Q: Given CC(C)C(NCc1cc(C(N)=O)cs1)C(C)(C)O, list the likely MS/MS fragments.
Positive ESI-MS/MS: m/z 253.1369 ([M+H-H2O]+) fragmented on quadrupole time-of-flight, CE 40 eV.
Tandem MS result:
#m/z	Rel. Int.
70.029	33
70.066	100
80.051	34
110.046	50
181.078	27
202.124	41
Ion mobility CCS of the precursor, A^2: 158.8
